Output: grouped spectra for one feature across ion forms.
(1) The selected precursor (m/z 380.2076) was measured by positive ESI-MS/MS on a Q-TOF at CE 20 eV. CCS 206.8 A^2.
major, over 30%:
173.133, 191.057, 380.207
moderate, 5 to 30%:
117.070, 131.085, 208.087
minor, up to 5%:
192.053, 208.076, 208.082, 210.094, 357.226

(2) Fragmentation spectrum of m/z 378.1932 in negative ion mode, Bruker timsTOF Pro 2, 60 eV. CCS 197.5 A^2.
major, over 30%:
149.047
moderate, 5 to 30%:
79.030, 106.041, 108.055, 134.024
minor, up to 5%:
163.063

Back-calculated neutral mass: 379.2003 from 380.2076 as [M+H]+; 379.2005 from 378.1932 as [M-H]-.
What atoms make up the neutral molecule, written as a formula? C21H25N5O2
Main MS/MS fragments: from the [M+H]+ precursor, 208.082 C8H10N5O2+; 191.057 C8H7N4O2+; 173.133 C13H17+; 131.085 C10H11+; 117.070 C9H9+
Any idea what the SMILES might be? C1C(NC(=O)Cn2cnc3c(cnn3C)c2=O)c2ccccc2CCC1(C)C
